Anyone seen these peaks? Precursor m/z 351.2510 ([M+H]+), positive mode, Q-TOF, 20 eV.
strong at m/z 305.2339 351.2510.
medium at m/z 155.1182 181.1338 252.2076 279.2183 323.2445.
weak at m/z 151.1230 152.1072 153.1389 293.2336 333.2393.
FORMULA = C17H30N6O2
SMILES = c1c(CO)nnn1C1CCCCC1NCCC(=O)N1CCN(C)CC1
